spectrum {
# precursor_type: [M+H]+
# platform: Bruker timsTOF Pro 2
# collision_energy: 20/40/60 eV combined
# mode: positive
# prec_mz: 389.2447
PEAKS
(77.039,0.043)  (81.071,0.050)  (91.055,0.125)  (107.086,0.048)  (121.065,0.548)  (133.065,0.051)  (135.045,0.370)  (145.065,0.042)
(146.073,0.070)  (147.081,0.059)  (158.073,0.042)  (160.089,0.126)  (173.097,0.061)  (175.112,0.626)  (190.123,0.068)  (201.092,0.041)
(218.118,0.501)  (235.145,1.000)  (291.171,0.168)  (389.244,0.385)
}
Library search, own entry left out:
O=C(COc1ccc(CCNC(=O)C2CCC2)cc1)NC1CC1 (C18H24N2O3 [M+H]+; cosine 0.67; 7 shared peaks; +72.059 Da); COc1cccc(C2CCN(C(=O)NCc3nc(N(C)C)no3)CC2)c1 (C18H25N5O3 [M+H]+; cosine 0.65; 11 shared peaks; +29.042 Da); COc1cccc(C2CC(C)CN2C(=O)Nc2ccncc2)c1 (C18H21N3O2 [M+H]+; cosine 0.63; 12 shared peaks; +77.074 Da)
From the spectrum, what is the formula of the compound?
C22H32N2O4
Functional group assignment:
methoxy, urea, benzene ring, pyrrolidine
Inferred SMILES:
COc1cccc(C2CC(C)CN2C(=O)NC2CCOC3(CCOCC3)C2)c1
Substance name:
N-{1,9-dioxaspiro[5.5]undecan-4-yl}-2-(3-methoxyphenyl)-4-methylpyrrolidine-1-carboxamide
